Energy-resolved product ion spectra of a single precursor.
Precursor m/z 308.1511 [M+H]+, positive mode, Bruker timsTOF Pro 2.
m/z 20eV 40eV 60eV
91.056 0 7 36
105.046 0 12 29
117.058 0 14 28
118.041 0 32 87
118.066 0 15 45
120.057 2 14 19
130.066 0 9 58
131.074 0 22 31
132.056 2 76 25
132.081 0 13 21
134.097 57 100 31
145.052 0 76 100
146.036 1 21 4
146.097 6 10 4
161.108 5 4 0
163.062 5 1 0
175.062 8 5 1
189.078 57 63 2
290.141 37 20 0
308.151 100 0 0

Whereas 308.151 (C17H18N5O+) is the most intense fragment under gentle conditions, 145.052 (C7H5N4+) prevails under harsh ones.
{"formula": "C17H17N5O", "smiles": "CN1CCN(C(=O)c2nccn3ccnc23)Cc2ccccc21", "name": "4-{imidazo[1,2-a]pyrazine-8-carbonyl}-1-methyl-2,3,4,5-tetrahydro-1H-1,4-benzodiazepine"}
